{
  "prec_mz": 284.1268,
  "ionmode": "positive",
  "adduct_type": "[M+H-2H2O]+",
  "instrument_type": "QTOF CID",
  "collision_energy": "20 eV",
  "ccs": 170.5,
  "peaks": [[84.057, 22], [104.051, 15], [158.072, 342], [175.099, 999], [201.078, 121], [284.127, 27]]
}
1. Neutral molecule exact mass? 319.1420
2. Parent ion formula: C17H18NO3+
3. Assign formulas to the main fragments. 201.078 C12H11NO2+; 175.099 C11H13NO+; 158.072 C11H10O+
4. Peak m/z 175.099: C11H13NO+
5. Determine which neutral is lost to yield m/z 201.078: C5H7O
6. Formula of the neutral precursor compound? C17H21NO5
7. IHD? 8
8. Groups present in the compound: carboxylic acid; amide; benzene ring; pyrrolidine
9. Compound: 1-{2-[(oxolan-2-yl)methoxy]benzoyl}pyrrolidine-3-carboxylic acid
10. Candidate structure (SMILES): c1cccc(C(=O)N2CCC(C(=O)O)C2)c1OCC1CCCO1
